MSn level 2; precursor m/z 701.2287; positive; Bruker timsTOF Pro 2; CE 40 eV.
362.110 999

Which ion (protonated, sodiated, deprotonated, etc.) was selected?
[2M+Na]+
Suggest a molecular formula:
C16H16F3N3O2
